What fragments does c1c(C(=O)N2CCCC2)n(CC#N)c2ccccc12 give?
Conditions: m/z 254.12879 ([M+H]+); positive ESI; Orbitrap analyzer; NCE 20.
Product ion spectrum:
strong (>30%): 84.08067 98.05997 [C5H8NO+] 158.06011 [C10H8NO+] 227.11828 [C14H15N2O+]
medium (5-30%): 183.05547 [C11H7N2O+] 254.12938 [C15H16N3O+]
weak (<5%): 55.05417 [C4H7+]
